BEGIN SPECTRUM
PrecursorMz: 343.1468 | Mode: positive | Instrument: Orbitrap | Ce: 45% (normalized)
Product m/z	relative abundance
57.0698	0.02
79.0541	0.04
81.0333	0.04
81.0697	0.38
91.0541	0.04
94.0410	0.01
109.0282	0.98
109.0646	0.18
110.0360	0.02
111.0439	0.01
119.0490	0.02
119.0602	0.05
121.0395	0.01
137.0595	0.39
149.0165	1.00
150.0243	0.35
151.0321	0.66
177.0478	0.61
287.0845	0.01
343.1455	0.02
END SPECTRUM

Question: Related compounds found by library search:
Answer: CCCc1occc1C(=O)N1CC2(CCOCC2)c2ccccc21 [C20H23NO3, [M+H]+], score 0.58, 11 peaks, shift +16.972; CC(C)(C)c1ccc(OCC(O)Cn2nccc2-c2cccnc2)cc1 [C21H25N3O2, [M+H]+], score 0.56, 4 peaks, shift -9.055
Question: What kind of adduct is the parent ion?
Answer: [M+H]+
Question: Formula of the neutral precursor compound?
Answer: C19H22N2O2S
Question: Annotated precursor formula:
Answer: C19H23N2O2S+
Question: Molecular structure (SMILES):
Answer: CCC(C)Oc1ccc(OCCSc2nc3ccccc3[nH]2)cc1
